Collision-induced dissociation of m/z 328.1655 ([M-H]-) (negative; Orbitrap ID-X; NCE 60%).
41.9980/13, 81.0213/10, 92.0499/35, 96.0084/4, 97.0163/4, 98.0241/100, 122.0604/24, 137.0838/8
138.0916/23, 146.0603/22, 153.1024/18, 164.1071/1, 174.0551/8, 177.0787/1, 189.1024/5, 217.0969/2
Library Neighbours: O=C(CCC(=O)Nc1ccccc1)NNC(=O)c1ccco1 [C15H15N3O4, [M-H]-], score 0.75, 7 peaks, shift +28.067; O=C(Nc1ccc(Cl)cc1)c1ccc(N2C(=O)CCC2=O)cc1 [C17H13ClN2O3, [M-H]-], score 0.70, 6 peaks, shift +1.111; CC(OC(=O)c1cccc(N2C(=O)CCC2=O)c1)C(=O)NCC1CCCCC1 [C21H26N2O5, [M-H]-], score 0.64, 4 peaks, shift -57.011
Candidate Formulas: C16H25F2N3S (-2.9 ppm), C18H23N3O3 (-3.5 ppm), C9H25FN7O3P (-3.9 ppm), C16H22F3N3O (+3.9 ppm), C10H25ClFN7O2 (-4.4 ppm); 17 CHNOPSFCl formulas within 5 ppm
Formula: C18H23N3O3
Fragments: 122.0604 C7H8NO-; 98.0241 C4H4NO2-; 92.0499 C6H6N-
Diagnostic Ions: 41.9980 = cyanate
Smiles: CC1(C)CC(=O)CC(=NNC(=O)CCC(=O)Nc2ccccc2)C1
